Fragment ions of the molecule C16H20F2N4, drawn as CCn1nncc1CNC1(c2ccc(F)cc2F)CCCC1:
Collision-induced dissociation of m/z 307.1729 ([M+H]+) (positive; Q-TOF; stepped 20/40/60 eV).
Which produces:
# High, over 30%
127.0363 [C7H5F2+], 307.1730 [C16H21F2N4+], 98.0719 [C4H8N3+], 181.0834 [C11H11F2+], 127.0986 [C5H11N4+]
# Mid, 5 to 30%
70.0409 [C2H4N3+]
# Low, up to 5%
99.0672 [C3H7N4+]
Ion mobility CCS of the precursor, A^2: 168.5
